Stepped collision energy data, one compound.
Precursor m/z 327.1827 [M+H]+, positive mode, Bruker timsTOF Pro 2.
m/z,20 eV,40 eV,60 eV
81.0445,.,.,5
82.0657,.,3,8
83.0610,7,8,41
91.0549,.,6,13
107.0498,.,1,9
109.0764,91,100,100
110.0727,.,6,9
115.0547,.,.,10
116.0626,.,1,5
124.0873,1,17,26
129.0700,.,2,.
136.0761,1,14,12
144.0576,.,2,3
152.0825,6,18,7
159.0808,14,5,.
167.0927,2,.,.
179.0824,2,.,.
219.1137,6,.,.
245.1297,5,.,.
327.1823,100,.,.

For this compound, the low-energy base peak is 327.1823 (C18H23N4O2+) and the high-energy base peak is 109.0764 (C6H9N2+).
1. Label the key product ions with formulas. 159.0808 C11H11O+, 152.0825 C7H10N3O+, 136.0761 C8H10NO+, 124.0873 C6H10N3+, 115.0547 C9H7+, 109.0764 C6H9N2+, 91.0549 C7H7+, 83.0610 C4H7N2+
2. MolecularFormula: C18H22N4O2
3. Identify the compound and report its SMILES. C#CCOc1cccc(C(C)NC(=O)NC(C)c2cnn(C)c2)c1
4. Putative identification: 3-[1-(1-methyl-1H-pyrazol-4-yl)ethyl]-1-{1-[3-(prop-2-yn-1-yloxy)phenyl]ethyl}urea
